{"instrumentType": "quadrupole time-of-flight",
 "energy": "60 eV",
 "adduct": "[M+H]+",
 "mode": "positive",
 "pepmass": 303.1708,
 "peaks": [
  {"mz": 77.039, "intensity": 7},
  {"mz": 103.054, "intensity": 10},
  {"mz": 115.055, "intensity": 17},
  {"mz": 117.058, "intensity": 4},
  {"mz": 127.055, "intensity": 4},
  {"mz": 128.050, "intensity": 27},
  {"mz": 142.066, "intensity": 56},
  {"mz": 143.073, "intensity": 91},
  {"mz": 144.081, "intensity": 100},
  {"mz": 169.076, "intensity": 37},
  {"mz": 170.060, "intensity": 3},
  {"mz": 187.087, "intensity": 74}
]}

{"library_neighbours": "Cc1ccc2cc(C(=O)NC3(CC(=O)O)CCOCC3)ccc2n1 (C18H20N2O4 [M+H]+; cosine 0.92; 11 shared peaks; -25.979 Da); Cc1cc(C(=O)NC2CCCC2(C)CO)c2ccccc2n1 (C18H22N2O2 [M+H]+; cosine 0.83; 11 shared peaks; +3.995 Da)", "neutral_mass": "302.1630", "candidate_formulas": "C17H22N2O3 (+1.6 ppm), C11H24F2N2O5 (-6.0 ppm), C17H25ClF2 (+7.4 ppm); 21 CHNOPSFCl formulas within 10 ppm", "formula": "C17H22N2O3", "fragments": "187.087 C11H11N2O+, 169.076 C11H9N2+, 144.081 C10H10N+, 143.073 C10H9N+, 142.066 C10H8N+, 128.050 C9H6N+, 127.055 C10H7+, 77.039 C6H5+", "smiles": "c12ccc(C)nc1ccc(C(=O)NC(C)(CCO)COC)c2"}
